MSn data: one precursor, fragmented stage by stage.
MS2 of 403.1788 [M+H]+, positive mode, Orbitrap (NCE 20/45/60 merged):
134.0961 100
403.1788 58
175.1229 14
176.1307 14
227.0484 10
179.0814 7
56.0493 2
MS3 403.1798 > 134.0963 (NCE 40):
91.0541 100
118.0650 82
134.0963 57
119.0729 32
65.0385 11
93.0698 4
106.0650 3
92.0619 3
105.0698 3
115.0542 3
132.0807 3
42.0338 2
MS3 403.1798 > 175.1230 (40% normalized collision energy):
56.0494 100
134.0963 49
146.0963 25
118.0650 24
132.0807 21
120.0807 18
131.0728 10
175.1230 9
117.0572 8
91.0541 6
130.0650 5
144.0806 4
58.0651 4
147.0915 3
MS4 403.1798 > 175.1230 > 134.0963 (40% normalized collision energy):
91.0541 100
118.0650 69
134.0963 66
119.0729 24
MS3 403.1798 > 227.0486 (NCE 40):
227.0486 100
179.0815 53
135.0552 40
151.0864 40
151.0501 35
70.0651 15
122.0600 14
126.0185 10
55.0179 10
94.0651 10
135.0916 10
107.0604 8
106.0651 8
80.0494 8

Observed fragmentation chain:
C20H27N4O3S+ -(C11H15N3O3S)-> C9H12N+
C20H27N4O3S+ -(C9H12N2O3S)-> C11H15N2+ -(C2H3N)-> C9H12N+
C20H27N4O3S+ -(C11H16N2)-> C9H11N2O3S+
Composition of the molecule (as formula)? C20H26N4O3S
Which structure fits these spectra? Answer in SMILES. Cc1ccccc1N1CCN(S(=O)(=O)c2cc3n(c2)CCCN(C)C3=O)CC1
What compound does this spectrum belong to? 2-METHYL-8-{[4-(2-METHYLPHENYL)PIPERAZIN-1-YL]SULFONYL}-1H,2H,3H,4H,5H-PYRROLO[1,2-A][1,4]DIAZEPIN-1-ONE
